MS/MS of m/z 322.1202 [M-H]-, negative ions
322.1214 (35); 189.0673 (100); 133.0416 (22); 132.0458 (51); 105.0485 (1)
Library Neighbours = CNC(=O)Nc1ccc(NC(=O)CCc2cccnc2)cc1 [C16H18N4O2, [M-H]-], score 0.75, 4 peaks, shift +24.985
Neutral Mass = 323.1270
Candidate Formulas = C18H17N3O3 (+1.5 ppm), C13H23F2N3S2 (-8.3 ppm), C16H16F3N3O (+9.1 ppm); 43 CHNOPSFCl formulas within 10 ppm
Formula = C18H17N3O3
Smiles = CCC(=O)Nc1ccc(NC(=O)c2cc3nc(C)ccc3o2)cc1
Instrument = Bruker timsTOF Pro 2
Collision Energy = stepped 20/40/60 eV
Ccs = 188.0
